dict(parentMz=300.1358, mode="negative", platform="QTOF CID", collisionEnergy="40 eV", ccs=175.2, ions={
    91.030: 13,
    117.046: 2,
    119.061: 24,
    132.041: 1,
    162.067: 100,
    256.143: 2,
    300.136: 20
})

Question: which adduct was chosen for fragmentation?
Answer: [M-H]-
Question: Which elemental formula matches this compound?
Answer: C16H19N3O3
Question: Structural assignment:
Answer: O=C(NC1C2CCC(C2)C1C(=O)O)c1ccnc(C2CC2)n1
